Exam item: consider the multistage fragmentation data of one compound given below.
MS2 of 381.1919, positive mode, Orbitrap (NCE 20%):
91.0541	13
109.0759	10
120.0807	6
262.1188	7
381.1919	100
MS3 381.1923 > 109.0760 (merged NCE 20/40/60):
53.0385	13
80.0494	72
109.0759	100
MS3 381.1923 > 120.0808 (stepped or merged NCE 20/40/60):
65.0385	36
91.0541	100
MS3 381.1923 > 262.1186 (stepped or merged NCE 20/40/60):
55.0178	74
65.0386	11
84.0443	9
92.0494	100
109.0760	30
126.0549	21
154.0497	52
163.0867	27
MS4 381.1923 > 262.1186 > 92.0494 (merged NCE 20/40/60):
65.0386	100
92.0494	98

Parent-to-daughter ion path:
C21H25N4O3+ -(C15H16N2O3)-> C6H9N2+
C21H25N4O3+ -(C13H15N3O3)-> C8H10N+
C21H25N4O3+ -(C8H9N)-> C13H16N3O3+ -(C7H10N2O3)-> C6H6N+
adduct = [M+H]+
formula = C21H24N4O3
smiles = C1C(=O)N(Cc2ccccc2)CC1C(=O)NCCC(=O)NCc1cccnc1
